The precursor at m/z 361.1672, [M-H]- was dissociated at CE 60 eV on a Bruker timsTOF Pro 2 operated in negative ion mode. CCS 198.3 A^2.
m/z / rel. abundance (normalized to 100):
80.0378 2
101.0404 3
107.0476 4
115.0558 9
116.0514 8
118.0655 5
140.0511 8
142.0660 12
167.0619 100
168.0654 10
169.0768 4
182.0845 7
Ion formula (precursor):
C21H21N4O2-
Fragment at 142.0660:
C10H8N-
Elemental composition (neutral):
C21H22N4O2
Functional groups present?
urea, benzene ring, imidazole
Name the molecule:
N-(4-ethoxyphenyl)-4-phenyl-1H,4H,5H,6H,7H-imidazo[4,5-c]pyridine-5-carboxamide
What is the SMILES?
CCOc1ccc(NC(=O)N2CCc3[nH]cnc3C2c2ccccc2)cc1
